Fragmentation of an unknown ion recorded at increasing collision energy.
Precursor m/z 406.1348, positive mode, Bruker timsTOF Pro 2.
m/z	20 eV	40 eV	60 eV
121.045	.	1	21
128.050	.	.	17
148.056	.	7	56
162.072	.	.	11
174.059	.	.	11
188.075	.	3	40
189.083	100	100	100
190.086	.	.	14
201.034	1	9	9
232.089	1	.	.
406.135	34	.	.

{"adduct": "[M+H]+", "fragments": "189.083 C11H10FN2+", "formula": "C18H20FN5O3S", "smiles": "CNS(=O)(=O)c1cc(C(=O)NC(c2cccc(F)c2)c2nccn2C)n(C)c1", "name": "N-[(3-fluorophenyl)(1-methyl-1H-imidazol-2-yl)methyl]-1-methyl-4-(methylsulfamoyl)-1H-pyrrole-2-carboxamide"}
